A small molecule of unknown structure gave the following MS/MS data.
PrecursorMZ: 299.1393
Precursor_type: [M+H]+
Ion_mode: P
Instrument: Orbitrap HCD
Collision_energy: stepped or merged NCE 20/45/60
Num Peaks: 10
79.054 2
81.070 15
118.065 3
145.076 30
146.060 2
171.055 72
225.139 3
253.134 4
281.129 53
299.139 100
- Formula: C17H18N2O3
- Structure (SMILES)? O=C(O)C1CCCCC1C(=O)Nc1cnc2ccccc2c1
